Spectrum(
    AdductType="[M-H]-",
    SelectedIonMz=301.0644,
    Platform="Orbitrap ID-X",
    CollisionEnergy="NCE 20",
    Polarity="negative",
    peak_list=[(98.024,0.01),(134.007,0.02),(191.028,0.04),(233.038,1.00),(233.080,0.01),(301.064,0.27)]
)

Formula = C15H14N2O3S
Smiles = CC(O)(CNC(=O)c1ccc2ncsc2c1)c1ccco1
